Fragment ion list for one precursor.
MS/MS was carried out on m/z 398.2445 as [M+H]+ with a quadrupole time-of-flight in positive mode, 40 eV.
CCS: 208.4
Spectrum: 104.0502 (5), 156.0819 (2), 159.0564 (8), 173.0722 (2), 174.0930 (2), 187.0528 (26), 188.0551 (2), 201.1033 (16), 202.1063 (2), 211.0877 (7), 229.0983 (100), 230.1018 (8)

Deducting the [M+H]+ adduct from the precursor gives 398.2445 - 1.0073 = 397.2372 Da.
A 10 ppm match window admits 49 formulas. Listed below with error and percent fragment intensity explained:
C23H31N3O3 +1.7 ppm, 78%
C13H29F2N9O3 +2.7 ppm, 69%
C18H32ClN7O +3.9 ppm, 60%
Looks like C23H31N3O3 is the answer: fragments fit, +1.7 ppm, RDBE 10.
Formulas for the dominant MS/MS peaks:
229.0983 C13H13N2O2+, loss of C10H19NO
211.0877 C13H11N2O+, loss of C10H21NO2
201.1033 C12H13N2O+, loss of C11H19NO2
159.0564 C9H7N2O+, loss of C14H25NO2
104.0502 C7H6N+, loss of C16H26N2O3
In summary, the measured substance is CCCOc1cn(-c2ccccc2)nc1C(=O)NC1CCC2(CCOCC2)CC1, of composition C23H31N3O3.
